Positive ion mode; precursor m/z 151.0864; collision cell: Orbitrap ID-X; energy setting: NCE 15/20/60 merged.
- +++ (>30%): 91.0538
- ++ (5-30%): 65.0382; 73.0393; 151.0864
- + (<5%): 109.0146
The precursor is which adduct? [M+H]+
Exact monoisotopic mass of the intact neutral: 150.0793
Formula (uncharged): C8H10N2O
What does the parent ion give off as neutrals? C6H6 (benzene) to 73.0393
Top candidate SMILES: NC(=O)NCc1ccccc1
Compound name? Benzylurea
